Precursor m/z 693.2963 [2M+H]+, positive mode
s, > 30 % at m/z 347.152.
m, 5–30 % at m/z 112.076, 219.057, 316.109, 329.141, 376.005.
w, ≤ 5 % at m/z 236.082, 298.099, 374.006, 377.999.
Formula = C17H19FN4O3
Smiles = Cc1ccc(F)c(-n2cc(O)c(C(=O)NC3CCC(=O)N(C)C3)n2)c1
Instrument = Bruker timsTOF Pro 2
Collision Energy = 20/40/60 eV combined
Ccs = 239.1
